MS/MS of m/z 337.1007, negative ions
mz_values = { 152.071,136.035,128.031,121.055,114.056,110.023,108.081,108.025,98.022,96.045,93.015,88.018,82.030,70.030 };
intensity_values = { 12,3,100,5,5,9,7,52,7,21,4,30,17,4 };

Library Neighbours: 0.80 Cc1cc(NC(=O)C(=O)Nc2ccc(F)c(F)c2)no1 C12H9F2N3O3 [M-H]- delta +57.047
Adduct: [M-H]-
Formula: C16H16F2N2O4
Smiles: O=C(NC1(C(=O)O)CCC1)C1CC(=O)N(c2cc(F)cc(F)c2)C1
Name: 1-[1-(3,5-difluorophenyl)-5-oxopyrrolidine-3-amido]cyclobutane-1-carboxylic acid
Instrument: Bruker timsTOF Pro 2
Collision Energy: 60 eV
Ccs: 185.4
